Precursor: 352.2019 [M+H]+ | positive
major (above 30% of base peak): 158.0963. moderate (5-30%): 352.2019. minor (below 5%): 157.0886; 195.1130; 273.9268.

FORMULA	C21H25N3O2
FRAGMENTS	195.1130 C10H15N2O2+, 158.0963 C11H12N+, 157.0886 C11H11N+
SMILES	Cc1cccc2c(CCN3C(=O)C4CC5CCCCC5N4C3=O)c[nH]c12
INSTRUMENT	Orbitrap ID-X
COLLISION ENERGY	NCE 20%
